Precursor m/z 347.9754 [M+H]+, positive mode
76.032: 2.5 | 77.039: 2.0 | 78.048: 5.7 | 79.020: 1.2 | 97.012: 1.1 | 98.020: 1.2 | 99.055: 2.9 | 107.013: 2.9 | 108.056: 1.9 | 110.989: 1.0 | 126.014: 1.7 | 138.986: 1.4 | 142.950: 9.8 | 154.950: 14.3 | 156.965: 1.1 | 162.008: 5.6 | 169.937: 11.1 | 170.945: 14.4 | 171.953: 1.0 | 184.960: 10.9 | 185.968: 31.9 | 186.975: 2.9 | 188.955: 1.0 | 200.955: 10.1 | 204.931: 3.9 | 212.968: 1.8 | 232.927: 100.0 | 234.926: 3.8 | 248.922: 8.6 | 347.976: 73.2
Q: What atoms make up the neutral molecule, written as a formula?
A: C9H10BrN5O3S
Q: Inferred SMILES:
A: COc1ccc(S(=O)(=O)Nc2nnn(C)n2)cc1Br
Q: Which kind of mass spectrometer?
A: Bruker timsTOF Pro 2
Q: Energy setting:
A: 20/40/60 eV combined
Q: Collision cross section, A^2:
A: 168.0
